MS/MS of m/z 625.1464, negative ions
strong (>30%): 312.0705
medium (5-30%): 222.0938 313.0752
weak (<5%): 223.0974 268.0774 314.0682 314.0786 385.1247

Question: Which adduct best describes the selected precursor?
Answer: [2M-H]-
Question: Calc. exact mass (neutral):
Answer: 313.0784
Question: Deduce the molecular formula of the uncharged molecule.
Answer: C14H16FNO4S
Question: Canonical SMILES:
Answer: CC(Oc1cccc(F)c1)C(=O)NC1(C(=O)O)CCSC1
Question: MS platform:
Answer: Bruker timsTOF Pro 2
Question: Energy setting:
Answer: 20 eV
Question: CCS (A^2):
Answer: 249.5
